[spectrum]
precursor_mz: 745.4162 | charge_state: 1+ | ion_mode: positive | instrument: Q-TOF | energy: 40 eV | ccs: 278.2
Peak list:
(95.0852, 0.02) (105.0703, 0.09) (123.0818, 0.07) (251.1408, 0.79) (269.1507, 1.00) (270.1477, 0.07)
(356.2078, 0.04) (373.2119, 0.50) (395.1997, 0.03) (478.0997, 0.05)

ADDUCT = [2M+H]+
NEUTRAL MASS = 372.2049
FORMULA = C21H28N2O4
FRAGMENTS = 373.2119 C21H29N2O4+; 269.1507 C13H21N2O4+; 251.1408 C13H19N2O3+
SMILES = CC(c1ccccc1)N1CC(C(=O)NC2CCCCCC2C(=O)O)CC1=O
